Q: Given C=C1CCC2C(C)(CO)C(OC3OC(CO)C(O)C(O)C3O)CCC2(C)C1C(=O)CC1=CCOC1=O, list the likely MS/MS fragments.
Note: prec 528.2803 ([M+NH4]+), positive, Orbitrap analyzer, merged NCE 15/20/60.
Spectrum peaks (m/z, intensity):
69.033;10[C4H5O+] 81.070;10[C6H9+] 97.028;29[C5H5O2+] 105.070;19[C8H9+]
119.085;17[C9H11+] 125.023;47[C6H5O3+] 131.085;28[C10H11+] 133.101;37[C10H13+]
145.101;12[C11H13+] 161.132;18[C12H17+] 173.133;32[C13H17+] 189.164;12[C14H21+]
191.143;35[C13H19O+] 255.138;17[C17H19O2+] 273.149;91[C17H21O3+] 295.169;23[C20H23O2+]
301.180;12[C19H25O3+] 313.180;82[C20H25O3+] 331.191;100[C20H27O4+] 349.201;98[C20H29O5+]
